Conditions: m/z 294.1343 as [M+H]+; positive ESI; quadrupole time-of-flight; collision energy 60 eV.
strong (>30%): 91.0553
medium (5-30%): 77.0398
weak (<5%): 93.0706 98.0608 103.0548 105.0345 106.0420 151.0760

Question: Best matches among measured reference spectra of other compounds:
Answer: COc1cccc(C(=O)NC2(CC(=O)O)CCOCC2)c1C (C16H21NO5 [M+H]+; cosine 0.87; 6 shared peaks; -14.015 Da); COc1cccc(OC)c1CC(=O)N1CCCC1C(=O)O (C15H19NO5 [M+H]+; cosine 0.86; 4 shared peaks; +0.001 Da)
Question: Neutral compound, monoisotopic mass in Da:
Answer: 293.1263
Question: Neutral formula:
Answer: C15H19NO5
Question: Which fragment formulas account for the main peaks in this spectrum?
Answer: 106.0420 C7H6O+, 105.0345 C7H5O+, 103.0548 C8H7+, 98.0608 C5H8NO+, 93.0706 C7H9+, 91.0553 C7H7+, 77.0398 C6H5+
Question: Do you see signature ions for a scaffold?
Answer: 91.0553 = benzyl/tropylium, 77.0398 = phenyl
Question: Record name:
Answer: 1-[2-(2,6-dimethoxyphenyl)acetyl]pyrrolidine-3-carboxylic acid
Question: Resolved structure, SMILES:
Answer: COc1cccc(OC)c1CC(=O)N1CCC(C(=O)O)C1
